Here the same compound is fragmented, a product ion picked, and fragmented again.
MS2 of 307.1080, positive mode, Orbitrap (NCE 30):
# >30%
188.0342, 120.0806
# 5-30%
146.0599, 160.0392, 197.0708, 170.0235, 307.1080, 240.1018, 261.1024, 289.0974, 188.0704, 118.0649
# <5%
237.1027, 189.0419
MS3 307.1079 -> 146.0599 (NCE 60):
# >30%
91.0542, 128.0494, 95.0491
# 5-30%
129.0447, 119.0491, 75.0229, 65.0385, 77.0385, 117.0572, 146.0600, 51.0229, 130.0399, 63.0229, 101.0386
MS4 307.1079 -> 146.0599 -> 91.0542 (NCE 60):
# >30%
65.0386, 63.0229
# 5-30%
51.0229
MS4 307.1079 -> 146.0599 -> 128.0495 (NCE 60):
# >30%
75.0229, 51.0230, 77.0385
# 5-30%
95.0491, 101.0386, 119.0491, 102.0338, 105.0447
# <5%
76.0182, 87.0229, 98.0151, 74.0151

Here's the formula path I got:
C18H15N2O3+ -(C9H7NO2)-> C9H8NO+ -(C2HNO)-> C7H7+
C18H15N2O3+ -(C9H7NO2)-> C9H8NO+ -(H2O)-> C9H6N+
- PRECURSOR_TYPE: [M+H]+
- Elemental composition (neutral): C18H14N2O3
- Molecule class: Phenylpropanoids and polyketides > Cinnamic acids and derivatives > Hydroxycinnamic acids and derivatives
- Can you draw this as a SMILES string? N#CC(=Cc1ccc(O)c(O)c1)C(=O)N1CCc2ccccc21
- Exam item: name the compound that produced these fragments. Tyrphostin AG 528
